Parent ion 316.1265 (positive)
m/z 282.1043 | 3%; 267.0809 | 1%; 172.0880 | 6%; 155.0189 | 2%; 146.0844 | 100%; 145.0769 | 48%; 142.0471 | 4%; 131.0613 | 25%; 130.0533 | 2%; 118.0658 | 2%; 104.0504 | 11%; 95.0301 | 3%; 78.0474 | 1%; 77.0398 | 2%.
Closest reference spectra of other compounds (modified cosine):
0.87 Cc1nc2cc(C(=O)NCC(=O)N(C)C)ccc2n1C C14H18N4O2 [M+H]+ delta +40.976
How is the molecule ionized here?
[M+H]+
What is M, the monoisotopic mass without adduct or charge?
315.1183
Give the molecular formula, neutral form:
C17H15F2N3O
Exercise: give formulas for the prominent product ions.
146.0844 C9H10N2+; 142.0471 C7H6F2N+
Any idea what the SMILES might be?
Cc1nc2cc(C(=O)N(C)c3cc(F)ccc3F)ccc2n1C
MS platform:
Bruker timsTOF Pro 2
Collision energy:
60 eV
CCS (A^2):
174.3
